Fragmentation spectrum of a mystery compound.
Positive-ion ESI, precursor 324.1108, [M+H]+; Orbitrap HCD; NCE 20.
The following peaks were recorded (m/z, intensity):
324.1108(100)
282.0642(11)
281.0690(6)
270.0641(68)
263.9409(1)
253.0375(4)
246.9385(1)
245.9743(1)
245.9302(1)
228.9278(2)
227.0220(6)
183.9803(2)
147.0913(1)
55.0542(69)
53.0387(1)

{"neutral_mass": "323.1037", "precursor_ion": "C15H19ClN3O3+", "fragments": "282.0642 C12H13ClN3O3+; 281.0690 C13H14ClN2O3+; 270.0641 C11H13ClN3O3+; 227.0220 C9H8ClN2O3+; 55.0542 C4H7+", "formula": "C15H18ClN3O3", "rdbe": "8", "groups": "amide; tertiary amine; nitro; benzene ring; piperazine; aryl chloride", "smiles": "O=C(c1ccc([N+](=O)[O-])cc1Cl)N1CCN(CC2CC2)CC1"}
